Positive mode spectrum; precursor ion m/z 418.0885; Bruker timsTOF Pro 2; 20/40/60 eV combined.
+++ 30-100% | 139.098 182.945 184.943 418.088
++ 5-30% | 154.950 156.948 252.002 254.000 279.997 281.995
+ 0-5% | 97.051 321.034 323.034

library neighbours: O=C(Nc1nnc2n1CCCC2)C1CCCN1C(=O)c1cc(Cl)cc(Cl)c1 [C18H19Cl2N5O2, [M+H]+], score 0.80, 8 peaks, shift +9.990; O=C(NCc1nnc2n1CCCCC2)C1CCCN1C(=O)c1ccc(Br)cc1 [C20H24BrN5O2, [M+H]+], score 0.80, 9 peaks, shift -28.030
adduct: [M+H]+
formula: C18H20BrN5O2
fragments: 279.997 C12H11BrNO2+; 252.002 C11H11BrNO+; 182.945 C7H4BrO+; 154.950 C6H4Br+; 139.098 C6H11N4+
groups: amide, benzene ring, pyrrolidine, aryl bromide
smiles: O=C(Nc1nnc2n1CCCC2)C1CCCN1C(=O)c1ccc(Br)cc1
name: 1-(4-bromobenzoyl)-N-{5H,6H,7H,8H-[1,2,4]triazolo[4,3-a]pyridin-3-yl}pyrrolidine-2-carboxamide
